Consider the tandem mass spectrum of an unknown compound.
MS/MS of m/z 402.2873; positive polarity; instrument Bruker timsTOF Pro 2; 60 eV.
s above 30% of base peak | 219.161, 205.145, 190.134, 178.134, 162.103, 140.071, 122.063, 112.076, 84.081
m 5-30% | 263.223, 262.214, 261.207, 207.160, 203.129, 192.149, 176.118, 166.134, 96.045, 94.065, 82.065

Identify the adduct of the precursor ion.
[M+H]+
Write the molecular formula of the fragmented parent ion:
C22H36N5O2+
Peak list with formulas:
205.145 C11H17N4+, 178.134 C10H16N3+, 140.071 C7H10NO2+
What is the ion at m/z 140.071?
C7H10NO2+
To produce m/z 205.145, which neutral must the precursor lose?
C11H19NO2
Diagnostic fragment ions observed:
84.081 = tetrahydropyridinium (piperidine type)
Top-ranked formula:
C22H35N5O2
Rings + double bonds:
8
Detected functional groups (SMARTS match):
amide; lactam; piperidine; pyrimidine
Assigned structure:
Cc1cc(CN(CC(C)C)C(=O)C2CCN(C)C(=O)C2)nc(N2CCCCC2)n1
